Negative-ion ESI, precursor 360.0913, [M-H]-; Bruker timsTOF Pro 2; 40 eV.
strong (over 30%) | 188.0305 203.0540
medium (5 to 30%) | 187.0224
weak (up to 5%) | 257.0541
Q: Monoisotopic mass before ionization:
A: 361.0984
Q: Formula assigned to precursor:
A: C18H18NO5S-
Q: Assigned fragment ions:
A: 203.0540 C12H11OS-, 188.0305 C11H8OS-, 187.0224 C11H7OS-
Q: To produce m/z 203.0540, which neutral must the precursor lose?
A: C6H7NO4
Q: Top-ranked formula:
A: C18H19NO5S
Q: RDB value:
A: 10
Q: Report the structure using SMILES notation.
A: COc1ccc(-c2cc(C(=O)N3CCOC(C(=O)O)C3)sc2C)cc1
